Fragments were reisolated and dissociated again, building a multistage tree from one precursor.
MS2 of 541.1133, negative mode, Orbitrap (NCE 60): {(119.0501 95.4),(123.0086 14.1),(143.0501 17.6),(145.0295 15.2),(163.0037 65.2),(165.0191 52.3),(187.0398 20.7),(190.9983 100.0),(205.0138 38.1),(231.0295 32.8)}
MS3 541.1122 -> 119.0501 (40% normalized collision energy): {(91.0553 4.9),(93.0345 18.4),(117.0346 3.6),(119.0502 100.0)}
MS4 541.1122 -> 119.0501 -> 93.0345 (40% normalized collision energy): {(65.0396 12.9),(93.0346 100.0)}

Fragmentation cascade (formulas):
C30H21O10- -(C22H14O9)-> C8H7O- -(C2H2)-> C6H5O-
adduct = [M-H]-
formula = C30H22O10
class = Flavonoids / Biflavonoids and polyflavonoids
smiles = O=C1CC(c2ccc(O)cc2)Oc2cc(O)c(-c3c(O)cc(O)c4c3OC(c3ccc(O)cc3)CC4=O)c(O)c21
name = Rhusflavone
main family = Anacardiaceae
